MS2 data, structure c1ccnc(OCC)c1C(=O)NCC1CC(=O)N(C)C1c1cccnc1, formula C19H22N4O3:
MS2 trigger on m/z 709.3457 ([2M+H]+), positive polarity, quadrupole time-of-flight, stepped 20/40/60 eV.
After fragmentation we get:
Mass	Int. %	label
122.0240	5	C6H4NO2+
150.0556	25	C8H8NO2+
177.1026	4	C10H13N2O+
206.1299	3	C11H16N3O+
309.1351	2	C17H17N4O2+
327.1464	10	C17H19N4O3+
355.1778	100	C19H23N4O3+
Collision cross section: 264.6
